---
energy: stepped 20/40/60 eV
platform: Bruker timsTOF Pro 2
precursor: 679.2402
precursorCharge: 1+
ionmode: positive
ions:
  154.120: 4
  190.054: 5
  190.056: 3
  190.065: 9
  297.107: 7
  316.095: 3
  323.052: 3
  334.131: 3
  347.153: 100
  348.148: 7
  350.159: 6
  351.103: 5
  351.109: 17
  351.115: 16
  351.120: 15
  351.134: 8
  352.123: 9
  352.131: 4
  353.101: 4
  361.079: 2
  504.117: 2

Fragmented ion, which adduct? [2M+Na]+
MolecularFormula: C15H21FN2O3S
Please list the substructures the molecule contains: amide, sulfonamide, benzene ring, pyrrolidine, aryl fluoride
In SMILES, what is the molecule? c1cc(CNC(=O)C2CCCN2S(=O)(=O)CCC)ccc1F
Compound: N-[(4-fluorophenyl)methyl]-1-(propane-1-sulfonyl)pyrrolidine-2-carboxamide
